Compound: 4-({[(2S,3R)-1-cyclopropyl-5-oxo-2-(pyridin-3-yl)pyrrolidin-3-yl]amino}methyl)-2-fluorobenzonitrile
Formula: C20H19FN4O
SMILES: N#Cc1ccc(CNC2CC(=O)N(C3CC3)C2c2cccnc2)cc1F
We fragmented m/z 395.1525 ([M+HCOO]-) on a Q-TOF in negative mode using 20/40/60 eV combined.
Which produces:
116.0502:3 120.0249:3 141.0451:3 158.0483:15 171.0559:4 199.0877:100 349.1467:14
CCS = 194.1
